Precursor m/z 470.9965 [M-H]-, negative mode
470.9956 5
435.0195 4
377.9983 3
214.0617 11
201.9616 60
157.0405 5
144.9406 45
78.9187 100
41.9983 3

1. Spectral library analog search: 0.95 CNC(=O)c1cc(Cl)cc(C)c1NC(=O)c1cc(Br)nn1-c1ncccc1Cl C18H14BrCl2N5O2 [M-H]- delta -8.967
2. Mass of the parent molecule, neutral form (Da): 472.0050
3. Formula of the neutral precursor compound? C19H14BrClN6O2
4. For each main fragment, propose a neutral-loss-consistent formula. 435.0195 C19H12BrN6O2-; 214.0617 C11H8N3O2-; 157.0405 C9H5N2O-; 144.9406 C3H2BrN2-; 78.9187 Br-
5. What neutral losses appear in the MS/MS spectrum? ClH (hydrogen chloride) to 435.0195
6. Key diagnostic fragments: 78.9187 = bromide; 41.9983 = cyanate
7. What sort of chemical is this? Benzenoids > Benzene and substituted derivatives > Anilides
8. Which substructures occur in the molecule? amide, nitrile, benzene ring, pyridine, pyrazole, aryl chloride, aryl bromide
9. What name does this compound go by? Cyantraniliprole
10. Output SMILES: c1c(C#N)cc(C)c(NC(=O)c2cc(Br)nn2-c2ncccc2Cl)c1C(=O)NC
11. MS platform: Orbitrap ID-X, MSn scans merged into one pseudo-MS2
12. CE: stepped or merged NCE 15/20/40/60
